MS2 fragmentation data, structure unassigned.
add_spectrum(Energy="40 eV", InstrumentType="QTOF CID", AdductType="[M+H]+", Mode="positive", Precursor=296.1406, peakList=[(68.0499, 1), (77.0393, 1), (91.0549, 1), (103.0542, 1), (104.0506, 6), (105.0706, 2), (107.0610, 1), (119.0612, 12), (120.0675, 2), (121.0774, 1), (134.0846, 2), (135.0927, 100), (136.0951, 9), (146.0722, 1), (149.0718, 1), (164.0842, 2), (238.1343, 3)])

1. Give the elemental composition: C17H17N3O2
2. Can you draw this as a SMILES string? O=C(NC1(c2ccccc2)COC1)c1ccnc(C2CC2)n1
3. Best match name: 2-cyclopropyl-N-(3-phenyloxetan-3-yl)pyrimidine-4-carboxamide
